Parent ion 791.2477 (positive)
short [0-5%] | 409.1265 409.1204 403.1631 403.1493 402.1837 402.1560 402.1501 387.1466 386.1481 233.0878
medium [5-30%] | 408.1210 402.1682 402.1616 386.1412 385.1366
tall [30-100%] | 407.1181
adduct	[2M+Na]+
formula	C18H19F3N2O4
rdbe	9
instrument	Bruker timsTOF Pro 2
collision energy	20 eV
ccs	267.1
